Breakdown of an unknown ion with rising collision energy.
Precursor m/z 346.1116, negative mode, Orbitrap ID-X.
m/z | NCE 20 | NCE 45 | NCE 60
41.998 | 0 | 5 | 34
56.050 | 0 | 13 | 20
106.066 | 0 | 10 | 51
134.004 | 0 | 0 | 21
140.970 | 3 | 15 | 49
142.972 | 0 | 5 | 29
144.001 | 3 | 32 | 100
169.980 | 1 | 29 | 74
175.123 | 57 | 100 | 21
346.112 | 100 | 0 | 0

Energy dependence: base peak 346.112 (C18H18ClFN3O-) at low CE -> 144.001 (C6H4ClFN-) at high CE.
adduct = [M-H]-
formula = C18H19ClFN3O
smiles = Cc1ccccc1N1CCN(C(=O)Nc2ccc(F)c(Cl)c2)CC1
name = N-(3-chloro-4-fluorophenyl)-4-(2-methylphenyl)-1-piperazinecarboxamide
